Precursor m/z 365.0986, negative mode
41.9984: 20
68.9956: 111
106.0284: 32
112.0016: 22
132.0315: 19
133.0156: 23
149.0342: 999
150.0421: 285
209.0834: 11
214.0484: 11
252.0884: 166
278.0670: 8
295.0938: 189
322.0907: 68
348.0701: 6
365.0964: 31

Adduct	[M-H]-
Neutral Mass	366.1052
Candidate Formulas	C10H25ClFN4O3PS (+0.3 ppm), C12H14F4N6O3 (-1.3 ppm), C20H18F4S (-1.8 ppm), C15H13F3N6O2 (+1.8 ppm), C20H16ClFN4 (+3.1 ppm); 67 CHNOPSFCl formulas within 5 ppm
Formula	C15H13F3N6O2
Precursor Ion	C15H12F3N6O2-
Fragments	295.0938 C14H11N6O2-, 150.0421 C5H4N5O-, 149.0342 C5H3N5O-
Rdbe	11
Groups	amide, benzene ring, imidazole, pyrimidine, trifluoromethyl
Smiles	c1cc(CNC(=O)C(F)(F)F)ccc1COc1nc(N)nc2nc[nH]c12
Instrument	Orbitrap ID-X
Collision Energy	30% (normalized)
